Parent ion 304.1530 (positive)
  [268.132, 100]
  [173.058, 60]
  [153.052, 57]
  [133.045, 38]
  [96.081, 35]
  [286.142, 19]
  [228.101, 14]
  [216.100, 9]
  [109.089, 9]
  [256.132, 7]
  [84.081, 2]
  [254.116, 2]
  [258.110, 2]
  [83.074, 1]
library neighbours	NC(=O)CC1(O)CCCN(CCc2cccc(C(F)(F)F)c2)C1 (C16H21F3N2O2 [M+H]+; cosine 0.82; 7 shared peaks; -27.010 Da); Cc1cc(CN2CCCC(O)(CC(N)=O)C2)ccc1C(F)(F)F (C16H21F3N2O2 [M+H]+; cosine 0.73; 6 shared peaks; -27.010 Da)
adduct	[M+H]+
candidate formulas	C10H18FN7O3 (+0.7 ppm), C8H20F3N7S (+1.4 ppm), C15H20F3NO2 (+3.7 ppm), C8H17F4N7O (+8.7 ppm), C10H23F2N3O3S (+9.6 ppm); 25 CHNOPSFCl formulas within 10 ppm
formula	C15H20F3NO2
precursor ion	C15H21F3NO2+
name	3-(hydroxymethyl)-1-{2-[3-(trifluoromethyl)phenyl]ethyl}piperidin-3-ol
smiles	OCC1(O)CCCN(CCc2cccc(C(F)(F)F)c2)C1
instrument	Bruker timsTOF Pro 2
collision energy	40 eV
